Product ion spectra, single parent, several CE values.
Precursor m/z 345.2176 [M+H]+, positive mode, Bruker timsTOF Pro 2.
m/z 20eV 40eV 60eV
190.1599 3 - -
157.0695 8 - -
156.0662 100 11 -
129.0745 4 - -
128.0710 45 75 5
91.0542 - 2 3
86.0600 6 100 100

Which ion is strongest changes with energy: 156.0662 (C7H10NO3+) at the low end, 86.0600 (C4H8NO+) at the high end.
Fragments	156.0662 C7H10NO3+, 128.0710 C6H10NO2+, 86.0600 C4H8NO+
Formula	C20H28N2O3
Smiles	CC(=O)N1CCOCC1C(=O)NCC1(Cc2ccccc2)CCCC1
Name	4-acetyl-N-[(1-benzylcyclopentyl)methyl]morpholine-3-carboxamide
